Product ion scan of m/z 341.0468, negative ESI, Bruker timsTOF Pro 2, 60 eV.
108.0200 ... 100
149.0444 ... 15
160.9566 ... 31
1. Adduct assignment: [M-H]-
2. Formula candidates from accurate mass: C15H16Cl2N2O3 (+0.8 ppm), C16H13F3O3S (+1.0 ppm), C14H16ClN2O4P (+1.3 ppm), C10H10N6O8 (-5.7 ppm), C12H20Cl2N2O3S (-9.0 ppm); 127 CHNOPSFCl formulas within 10 ppm
3. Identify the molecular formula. C15H16Cl2N2O3
4. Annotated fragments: 160.9566 C6H3Cl2O-
5. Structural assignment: O=C1CCC(C(=O)NC2CCCOc3c2ccc(Cl)c3Cl)N1
